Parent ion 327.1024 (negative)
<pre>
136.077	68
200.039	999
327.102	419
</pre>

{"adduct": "[M-H]-", "formula": "C14H20N2O5S", "precursor_ion": "C14H19N2O5S-", "groups": "carboxylic acid, sulfonamide, pyridine, pyrrolidine", "smiles": "CC(C)Oc1cncc(S(=O)(=O)N2CCCC2(C)C(=O)O)c1", "name": "2-methyl-1-{[5-(propan-2-yloxy)pyridin-3-yl]sulfonyl}pyrrolidine-2-carboxylic acid", "instrument": "Bruker timsTOF Pro 2", "collision_energy": "20 eV", "ccs": "170.0"}
